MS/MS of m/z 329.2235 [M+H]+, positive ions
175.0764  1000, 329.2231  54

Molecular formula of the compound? C20H28N2O2
What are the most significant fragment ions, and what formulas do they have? 175.0764 C11H11O2+
Report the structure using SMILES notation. CCC(CC)CN(CCC#N)C(=O)c1cccc2c1OC(C)(C)C2
Instrument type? Bruker timsTOF Pro 2
Collision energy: 20 eV
CCS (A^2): 181.4
